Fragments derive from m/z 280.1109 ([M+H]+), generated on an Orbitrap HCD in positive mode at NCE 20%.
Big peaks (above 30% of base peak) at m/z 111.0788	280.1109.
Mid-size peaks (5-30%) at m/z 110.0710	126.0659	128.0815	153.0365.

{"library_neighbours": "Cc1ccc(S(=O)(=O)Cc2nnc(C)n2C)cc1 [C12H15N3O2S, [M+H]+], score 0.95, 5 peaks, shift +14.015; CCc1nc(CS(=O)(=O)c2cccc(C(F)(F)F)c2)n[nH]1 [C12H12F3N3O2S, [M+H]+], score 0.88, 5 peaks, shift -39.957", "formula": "C13H17N3O2S", "smiles": "Cc1ccc(S(=O)(=O)Cc2nnc(C)n2C)cc1C"}
